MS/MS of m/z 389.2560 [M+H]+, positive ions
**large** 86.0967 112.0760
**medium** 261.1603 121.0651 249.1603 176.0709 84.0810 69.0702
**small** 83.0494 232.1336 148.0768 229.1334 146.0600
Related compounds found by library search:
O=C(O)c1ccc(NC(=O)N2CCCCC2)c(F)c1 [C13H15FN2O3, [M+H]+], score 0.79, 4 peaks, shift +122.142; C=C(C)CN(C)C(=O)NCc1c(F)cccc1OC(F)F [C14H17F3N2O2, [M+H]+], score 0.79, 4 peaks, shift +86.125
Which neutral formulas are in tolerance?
C21H32N4O3 (+3.3 ppm), C18H36N4O3S (-5.4 ppm), C20H36O7 (+6.7 ppm), C18H34ClFN6 (-7.8 ppm), C20H37ClF4 (-8.4 ppm); 31 CHNOPSFCl formulas within 10 ppm
Which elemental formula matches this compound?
C21H32N4O3
Structure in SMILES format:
C1C(C)CCN1C(=O)NCc1ccc(CNC(=O)N2CCC(C)C2)cc1OC
Instrument:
Bruker timsTOF Pro 2
Collision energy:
40 eV
CCS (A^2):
206.9
